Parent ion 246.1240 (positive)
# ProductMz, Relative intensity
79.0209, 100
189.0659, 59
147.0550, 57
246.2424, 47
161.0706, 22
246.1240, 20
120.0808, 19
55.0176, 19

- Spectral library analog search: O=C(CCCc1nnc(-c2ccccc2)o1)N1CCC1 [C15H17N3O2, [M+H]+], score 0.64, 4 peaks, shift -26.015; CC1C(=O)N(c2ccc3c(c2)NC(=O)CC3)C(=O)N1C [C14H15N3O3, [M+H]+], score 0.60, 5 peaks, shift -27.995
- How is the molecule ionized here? [M+H-H2O]+
- Which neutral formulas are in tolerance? C13H17N3O3 (+1.1 ppm), C11H19F2N3S (+2.0 ppm), C10H18FN3O4 (-3.2 ppm), C8H18ClN7O (+4.4 ppm)
- Which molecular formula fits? C13H17N3O3
- Exercise: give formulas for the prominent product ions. 189.0659 C10H9N2O2+, 161.0706 C9H9N2O+, 147.0550 C8H7N2O+
- SMILES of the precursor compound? Cn1nccc1C1C(C(=O)O)CCC(=O)N1C1CC1
- Instrument: Orbitrap ID-X
- Collision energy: 30% (normalized)
